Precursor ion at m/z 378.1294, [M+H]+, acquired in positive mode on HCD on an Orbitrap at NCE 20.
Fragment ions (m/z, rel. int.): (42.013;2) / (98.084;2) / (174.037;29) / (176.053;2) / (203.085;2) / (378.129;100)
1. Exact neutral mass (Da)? 377.1232
2. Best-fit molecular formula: C18H23N3O2S2
3. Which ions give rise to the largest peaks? 174.037 C10H8NS+
4. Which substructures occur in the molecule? tertiary amine, sulfonamide, benzene ring, thiazole
5. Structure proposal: O=S(=O)(C1CC1)N1CCCN(Cc2csc(-c3ccccc3)n2)CC1
6. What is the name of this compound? 1-(cyclopropanesulfonyl)-4-[(2-phenyl-1,3-thiazol-4-yl)methyl]-1,4-diazepane
